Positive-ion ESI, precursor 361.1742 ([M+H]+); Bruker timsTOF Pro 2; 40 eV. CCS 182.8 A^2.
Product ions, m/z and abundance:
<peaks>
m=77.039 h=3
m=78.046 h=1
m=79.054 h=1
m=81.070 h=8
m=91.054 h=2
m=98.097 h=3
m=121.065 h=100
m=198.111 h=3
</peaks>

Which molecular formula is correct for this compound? C17H23F3N2O3. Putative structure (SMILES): COc1ccc(CNC(=O)NC2CCCC(OCC(F)(F)F)C2)cc1.
